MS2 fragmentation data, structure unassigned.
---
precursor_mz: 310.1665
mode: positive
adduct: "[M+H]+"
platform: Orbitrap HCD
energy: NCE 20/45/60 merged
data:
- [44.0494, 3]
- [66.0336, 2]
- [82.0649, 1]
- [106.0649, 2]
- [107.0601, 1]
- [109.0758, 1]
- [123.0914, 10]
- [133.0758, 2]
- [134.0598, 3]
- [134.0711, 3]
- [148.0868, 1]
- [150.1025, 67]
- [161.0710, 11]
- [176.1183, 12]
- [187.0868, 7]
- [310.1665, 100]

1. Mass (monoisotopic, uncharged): 309.1590
2. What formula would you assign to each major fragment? 187.0868 C11H11N2O+, 176.1183 C10H14N3+, 161.0710 C9H9N2O+, 150.1025 C8H12N3+
3. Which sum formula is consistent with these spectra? C17H19N5O
4. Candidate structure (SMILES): Cc1ncnc(N2CCN(c3nc4ccccc4o3)CC2)c1C
